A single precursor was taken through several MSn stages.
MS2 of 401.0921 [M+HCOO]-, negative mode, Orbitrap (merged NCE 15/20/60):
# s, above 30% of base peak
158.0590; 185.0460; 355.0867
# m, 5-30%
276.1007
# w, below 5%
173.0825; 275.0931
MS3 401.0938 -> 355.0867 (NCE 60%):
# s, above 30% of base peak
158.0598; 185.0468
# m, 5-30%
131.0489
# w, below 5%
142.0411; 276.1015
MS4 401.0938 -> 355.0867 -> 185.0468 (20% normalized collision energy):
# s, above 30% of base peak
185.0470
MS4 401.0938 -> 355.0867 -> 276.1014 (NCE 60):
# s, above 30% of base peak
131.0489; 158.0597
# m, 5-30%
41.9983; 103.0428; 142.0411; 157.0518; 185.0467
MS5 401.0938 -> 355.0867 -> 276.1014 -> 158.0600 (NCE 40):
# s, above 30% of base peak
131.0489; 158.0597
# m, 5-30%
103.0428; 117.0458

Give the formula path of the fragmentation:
C18H17N4O5S- -(CH2O2)-> C17H15N4O3S- -(C8H10O2S)-> C9H5N4O-
C18H17N4O5S- -(CH2O2)-> C17H15N4O3S- -(CH3O2S)-> C16H12N4O- -(C8H6O)-> C8H6N4-
Formula	C17H16N4O3S
Smiles	N(C(=O)c1ccc(CS(C)(=O)=O)cc1)c1cccc(-c2ncn[nH]2)c1
